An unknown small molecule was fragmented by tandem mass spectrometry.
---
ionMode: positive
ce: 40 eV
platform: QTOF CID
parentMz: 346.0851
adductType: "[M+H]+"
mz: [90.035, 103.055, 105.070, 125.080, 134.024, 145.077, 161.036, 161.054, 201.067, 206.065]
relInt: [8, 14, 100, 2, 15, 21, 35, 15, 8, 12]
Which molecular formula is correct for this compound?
C16H15N3O4S
Tentative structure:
Cc1cccc(CNS(=O)(=O)c2ccc3[nH]c(=O)[nH]c(=O)c3c2)c1
Putative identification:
N-[(3-methylphenyl)methyl]-2,4-dioxo-1,2,3,4-tetrahydroquinazoline-6-sulfonamide
